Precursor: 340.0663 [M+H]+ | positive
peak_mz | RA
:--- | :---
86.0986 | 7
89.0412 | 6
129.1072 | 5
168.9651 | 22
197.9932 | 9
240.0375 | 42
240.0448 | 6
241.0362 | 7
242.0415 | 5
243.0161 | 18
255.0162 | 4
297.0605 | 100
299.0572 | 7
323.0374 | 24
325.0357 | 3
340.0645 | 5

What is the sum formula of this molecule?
C14H18BrN3O2
Assign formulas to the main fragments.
323.0374 C14H16BrN2O2+, 297.0605 C13H18BrN2O+, 241.0362 C10H14BrN2+, 240.0375 C11H15BrN+, 197.9932 C8H9BrN+, 168.9651 C7H6Br+, 86.0986 C5H12N+
What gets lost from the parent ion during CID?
H3N (ammonia) to 323.0374; CHNO (isocyanic acid) to 297.0605
Elucidated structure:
NC(=O)NCC(=O)N(Cc1cccc(Br)c1)CC1CC1
Instrument:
Bruker timsTOF Pro 2
Energy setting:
20 eV
Collision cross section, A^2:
239.7
